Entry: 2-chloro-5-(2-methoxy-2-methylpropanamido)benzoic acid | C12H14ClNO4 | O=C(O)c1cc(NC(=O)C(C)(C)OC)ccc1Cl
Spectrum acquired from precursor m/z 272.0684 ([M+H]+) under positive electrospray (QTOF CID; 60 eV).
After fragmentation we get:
medium: [91.0548, 151.0192, 115.0556]
tall: [117.0582, 130.0660, 132.0820, 131.0729, 158.0612]
